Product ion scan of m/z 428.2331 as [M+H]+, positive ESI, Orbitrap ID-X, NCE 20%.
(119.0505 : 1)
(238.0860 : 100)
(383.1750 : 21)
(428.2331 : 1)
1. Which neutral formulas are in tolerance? C27H29N3O2 (-0.4 ppm), C16H34FN5O5S (-1.5 ppm), C21H34ClF4NO (-1.6 ppm), C24H30FN3O3 (-3.0 ppm); 45 CHNOPSFCl formulas within 5 ppm
2. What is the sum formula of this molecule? C27H29N3O2
3. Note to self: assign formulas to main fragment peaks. 383.1750 C25H23N2O2+; 238.0860 C15H12NO2+
4. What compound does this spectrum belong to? Mozavaptan
5. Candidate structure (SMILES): Cc1ccccc1C(=O)Nc1ccc(C(=O)N2CCCC(N(C)C)c3ccccc32)cc1
